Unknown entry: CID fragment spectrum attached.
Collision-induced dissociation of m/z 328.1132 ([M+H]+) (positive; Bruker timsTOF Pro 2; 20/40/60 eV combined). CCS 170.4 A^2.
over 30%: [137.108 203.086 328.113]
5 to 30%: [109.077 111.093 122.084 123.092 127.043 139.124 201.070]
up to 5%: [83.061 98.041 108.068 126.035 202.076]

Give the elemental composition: C14H18FN3O3S
Give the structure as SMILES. CCc1nn(C)c(CC)c1S(=O)(=O)Nc1cc(F)ccc1O
